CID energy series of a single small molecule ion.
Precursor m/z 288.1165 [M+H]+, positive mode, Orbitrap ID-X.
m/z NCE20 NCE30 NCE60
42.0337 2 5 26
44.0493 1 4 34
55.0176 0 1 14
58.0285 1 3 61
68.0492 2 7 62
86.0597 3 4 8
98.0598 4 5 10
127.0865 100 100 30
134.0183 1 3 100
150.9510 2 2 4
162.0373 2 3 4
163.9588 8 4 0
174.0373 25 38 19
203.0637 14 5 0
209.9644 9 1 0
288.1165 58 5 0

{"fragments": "203.0637 C11H11N2S+, 174.0373 C10H8NS+, 127.0865 C6H11N2O+, 68.0492 C4H6N+, 58.0285 C2H4NO+, 55.0176 C3H3O+, 44.0493 C2H6N+, 42.0337 C2H4N+", "formula": "C15H17N3OS", "smiles": "CNC(=O)C1CN(Cc2nc(-c3ccccc3)cs2)C1", "name": "N-methyl-1-[(4-phenyl-1,3-thiazol-2-yl)methyl]azetidine-3-carboxamide"}
